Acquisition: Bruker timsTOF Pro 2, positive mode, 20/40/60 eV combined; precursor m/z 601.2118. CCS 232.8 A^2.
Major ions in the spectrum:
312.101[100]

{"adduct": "[2M+Na]+", "neutral_mass": "289.1114", "formula": "C16H16FNO3"}
